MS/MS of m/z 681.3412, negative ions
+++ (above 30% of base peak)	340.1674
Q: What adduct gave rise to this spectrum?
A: [2M-H]-
Q: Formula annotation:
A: C19H23N3O3
Q: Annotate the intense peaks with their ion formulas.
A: 340.1674 C19H22N3O3-
Q: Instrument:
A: Bruker timsTOF Pro 2
Q: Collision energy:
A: 40 eV
Q: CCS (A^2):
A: 269.3
